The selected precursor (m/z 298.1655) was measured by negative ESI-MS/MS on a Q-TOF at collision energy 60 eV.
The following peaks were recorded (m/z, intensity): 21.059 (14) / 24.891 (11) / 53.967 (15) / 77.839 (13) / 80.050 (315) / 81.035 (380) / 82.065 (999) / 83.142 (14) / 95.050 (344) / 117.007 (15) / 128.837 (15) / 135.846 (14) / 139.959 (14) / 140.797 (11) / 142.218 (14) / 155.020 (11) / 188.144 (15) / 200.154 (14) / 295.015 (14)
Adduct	[M-H]-
Neutral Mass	299.1733
Candidate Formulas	C15H25NO5 (-1.7 ppm), C8H22FN7O4 (+3.5 ppm), C9H23F2N7S (+8.0 ppm); 17 CHNOPSFCl formulas within 10 ppm
Formula	C15H25NO5
Fragments	95.050 C6H7O-; 82.065 C5H8N-; 81.035 C5H5O-; 80.050 C5H6N-
Smiles	C(CC(=O)N1CCC(COC)(C(=O)O)C1)C1CCC(C)O1
